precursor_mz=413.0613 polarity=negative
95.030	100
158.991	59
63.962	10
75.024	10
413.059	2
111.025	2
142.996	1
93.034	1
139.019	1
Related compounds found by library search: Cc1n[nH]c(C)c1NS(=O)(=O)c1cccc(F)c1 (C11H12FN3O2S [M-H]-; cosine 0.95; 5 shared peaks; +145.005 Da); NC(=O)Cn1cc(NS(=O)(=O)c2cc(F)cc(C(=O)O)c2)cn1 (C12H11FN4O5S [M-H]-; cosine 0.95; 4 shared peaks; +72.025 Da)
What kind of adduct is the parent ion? [M-H]-
Q: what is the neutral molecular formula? C20H15FN2O5S
Write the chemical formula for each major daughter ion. 95.030 C6H4F-, 75.024 C6H3-, 63.962 O2S-
Connectivity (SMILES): COc1ccc(Nc2oc(-c3ccco3)nc2S(=O)(=O)c2ccc(F)cc2)cc1
Instrument: Orbitrap ID-X, MSn scans merged into one pseudo-MS2
CE: NCE 20/30/40/60 merged
